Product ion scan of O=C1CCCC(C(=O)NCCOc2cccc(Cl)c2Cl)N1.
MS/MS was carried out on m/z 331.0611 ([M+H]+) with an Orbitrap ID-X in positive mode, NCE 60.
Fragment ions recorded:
{"masses": [55.018,98.060,70.065,44.049,72.044,55.054], "heights": [1.00,0.94,0.41,0.34,0.30,0.10], "label": ["C3H3O+","C5H8NO+","C4H8N+","C2H6N+","C3H6NO+","C4H7+"]}
